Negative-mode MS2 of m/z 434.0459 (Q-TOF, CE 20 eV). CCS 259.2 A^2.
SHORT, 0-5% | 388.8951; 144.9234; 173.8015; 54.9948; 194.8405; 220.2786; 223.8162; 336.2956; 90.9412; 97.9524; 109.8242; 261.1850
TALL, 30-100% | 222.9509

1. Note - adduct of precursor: [M+HCOO]-
2. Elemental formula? C16H16BrN5O2
3. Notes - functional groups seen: amide, benzene ring, pyrazole, aryl bromide
4. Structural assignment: CCc1nn(C)cc1C(=O)NCc1noc(-c2cccc(Br)c2)n1
